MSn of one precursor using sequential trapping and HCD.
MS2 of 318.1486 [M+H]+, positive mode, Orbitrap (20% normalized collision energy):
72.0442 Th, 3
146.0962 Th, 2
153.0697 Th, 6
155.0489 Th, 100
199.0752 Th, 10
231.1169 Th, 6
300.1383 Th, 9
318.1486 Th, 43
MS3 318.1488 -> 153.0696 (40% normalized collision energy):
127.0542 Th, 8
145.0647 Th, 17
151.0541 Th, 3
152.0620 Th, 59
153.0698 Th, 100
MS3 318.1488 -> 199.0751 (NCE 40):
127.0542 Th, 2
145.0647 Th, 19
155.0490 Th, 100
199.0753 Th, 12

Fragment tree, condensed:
C21H20NO2+ -(C8H9N)-> C13H11O2+
formula	C21H19NO2
smiles	O=C(c1ccc2ccccc2c1)N1CCOC(c2ccccc2)C1
